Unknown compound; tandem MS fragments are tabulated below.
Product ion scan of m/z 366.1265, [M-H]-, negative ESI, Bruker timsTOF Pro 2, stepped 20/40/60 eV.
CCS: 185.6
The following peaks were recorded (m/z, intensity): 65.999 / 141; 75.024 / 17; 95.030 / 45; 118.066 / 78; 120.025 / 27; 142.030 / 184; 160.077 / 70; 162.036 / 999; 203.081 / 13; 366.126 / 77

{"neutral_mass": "367.1332", "formula": "C20H18FN3O3", "name": "N-[1-(3-acetamidophenyl)ethyl]-5-(2-fluorophenyl)-1,2-oxazole-3-carboxamide", "smiles": "CC(=O)Nc1cccc(C(C)NC(=O)c2cc(-c3ccccc3F)on2)c1"}
